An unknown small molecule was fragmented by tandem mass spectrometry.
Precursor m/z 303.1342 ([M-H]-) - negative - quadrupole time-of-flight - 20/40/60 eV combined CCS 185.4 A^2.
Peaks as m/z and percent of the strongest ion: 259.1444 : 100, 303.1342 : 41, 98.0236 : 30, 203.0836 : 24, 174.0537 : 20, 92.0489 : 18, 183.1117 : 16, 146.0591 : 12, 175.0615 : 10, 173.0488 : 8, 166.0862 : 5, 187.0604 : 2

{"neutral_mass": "304.1423", "precursor_ion": "C16H19N2O4-", "fragments": "259.1444 C15H19N2O2-, 174.0537 C10H8NO2-, 98.0236 C4H4NO2-", "neutral_losses": "CO2 (carbon dioxide) to 259.1444", "formula": "C16H20N2O4", "rdbe": "8", "groups": "carboxylic acid, amide, lactam, benzene ring", "smiles": "CC(C)CN1CC(C(=O)Nc2cccc(C(=O)O)c2)CC1=O"}
